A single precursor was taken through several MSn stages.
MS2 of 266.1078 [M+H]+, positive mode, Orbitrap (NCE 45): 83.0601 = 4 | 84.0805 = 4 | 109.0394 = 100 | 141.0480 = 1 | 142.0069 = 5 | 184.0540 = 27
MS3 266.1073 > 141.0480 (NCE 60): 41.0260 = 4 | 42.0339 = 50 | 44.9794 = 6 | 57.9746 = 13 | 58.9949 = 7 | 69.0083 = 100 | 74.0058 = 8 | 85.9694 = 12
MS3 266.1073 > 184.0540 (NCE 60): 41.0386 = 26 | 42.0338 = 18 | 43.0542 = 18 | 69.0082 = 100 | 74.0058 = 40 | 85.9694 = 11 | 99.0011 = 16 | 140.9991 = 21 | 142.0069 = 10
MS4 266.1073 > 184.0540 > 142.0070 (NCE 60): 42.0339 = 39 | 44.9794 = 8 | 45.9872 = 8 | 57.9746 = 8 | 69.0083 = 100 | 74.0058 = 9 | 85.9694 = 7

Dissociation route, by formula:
C11H16N5OS+ -(C5H7N3O)-> C6H9N2S+
C11H16N5OS+ -(C4H6N2)-> C7H10N3OS+ -(C3H6)-> C4H4N3OS+
{"formula": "C11H15N5OS", "smiles": "CC(C)Cc1nnc(NC(=O)c2ccnn2C)s1"}
